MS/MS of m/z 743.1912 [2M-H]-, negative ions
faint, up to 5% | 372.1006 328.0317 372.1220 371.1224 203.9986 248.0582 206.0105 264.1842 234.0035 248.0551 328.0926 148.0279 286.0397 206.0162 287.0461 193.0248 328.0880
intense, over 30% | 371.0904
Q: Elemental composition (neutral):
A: C18H17ClN4O3
Q: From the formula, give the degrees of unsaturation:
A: 12
Q: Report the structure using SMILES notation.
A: CCCN(Cc1nc2cc(Cl)ccc2c(=O)[nH]1)C(=O)c1cc[nH]c(=O)c1
Q: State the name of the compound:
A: N-[(7-chloro-4-oxo-3,4-dihydroquinazolin-2-yl)methyl]-2-oxo-N-propyl-1,2-dihydropyridine-4-carboxamide
Q: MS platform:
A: Bruker timsTOF Pro 2
Q: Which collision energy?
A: 20/40/60 eV combined
Q: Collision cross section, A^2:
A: 267.0
